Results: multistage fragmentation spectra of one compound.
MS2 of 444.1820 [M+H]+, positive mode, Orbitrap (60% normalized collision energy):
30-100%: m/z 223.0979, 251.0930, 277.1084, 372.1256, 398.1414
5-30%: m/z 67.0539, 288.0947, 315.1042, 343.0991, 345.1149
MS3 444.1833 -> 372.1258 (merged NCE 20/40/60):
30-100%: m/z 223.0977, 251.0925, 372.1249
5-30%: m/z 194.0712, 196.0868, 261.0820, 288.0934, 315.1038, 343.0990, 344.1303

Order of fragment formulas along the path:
C25H23FN5O2+ -(C4H8O)-> C21H15FN5O+
Suggest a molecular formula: C25H22FN5O2
Give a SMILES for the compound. O=C1Cc2cc(-c3c(-c4ccc(F)cc4)nn4c(N5CCC(O)CC5)nccc34)ccc2N1
